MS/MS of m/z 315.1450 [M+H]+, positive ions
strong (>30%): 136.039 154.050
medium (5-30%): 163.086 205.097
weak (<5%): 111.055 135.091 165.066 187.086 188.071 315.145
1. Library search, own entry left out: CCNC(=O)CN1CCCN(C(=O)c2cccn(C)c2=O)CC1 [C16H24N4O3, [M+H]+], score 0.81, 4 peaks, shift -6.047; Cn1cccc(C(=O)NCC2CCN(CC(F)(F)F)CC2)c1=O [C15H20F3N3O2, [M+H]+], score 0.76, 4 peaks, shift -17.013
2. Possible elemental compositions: C14H20F2N4S (+0.2 ppm), C16H18N4O3 (-0.5 ppm), C8H20ClFN8O2 (-1.4 ppm), C13H24F2O4S (+4.4 ppm); 21 CHNOPSFCl formulas within 5 ppm
3. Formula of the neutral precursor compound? C16H18N4O3
4. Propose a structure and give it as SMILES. Cc1ccc(OC2CCN(C(=O)c3cccn(C)c3=O)C2)nn1
5. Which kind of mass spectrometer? Orbitrap ID-X
6. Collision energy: NCE 30
